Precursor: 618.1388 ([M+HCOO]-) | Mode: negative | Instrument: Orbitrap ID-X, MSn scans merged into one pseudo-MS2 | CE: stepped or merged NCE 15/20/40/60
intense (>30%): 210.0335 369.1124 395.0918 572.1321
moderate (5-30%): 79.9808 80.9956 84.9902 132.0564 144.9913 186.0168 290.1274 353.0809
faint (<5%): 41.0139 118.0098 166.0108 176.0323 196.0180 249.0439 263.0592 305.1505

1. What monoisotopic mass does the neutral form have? 573.1406
2. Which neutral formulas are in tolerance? C25H22F3N7O4S (0.0 ppm), C23H30ClF5N3O2PS (+0.2 ppm), C24H26F3N3O8S (+2.3 ppm), C29H30Cl2FN3O2S (-2.4 ppm), C32H26Cl2FN3O2 (+3.5 ppm); 338 CHNOPSFCl formulas within 5 ppm
3. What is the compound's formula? C25H22F3N7O4S
4. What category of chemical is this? Organic nitrogen compounds > Organonitrogen compounds > Amines
5. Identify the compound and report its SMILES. CN(c1ccc(NC(=O)Nc2ccc(OC(F)(F)F)cc2)cc1)c1ccnc(Nc2cccc(S(N)(=O)=O)c2)n1
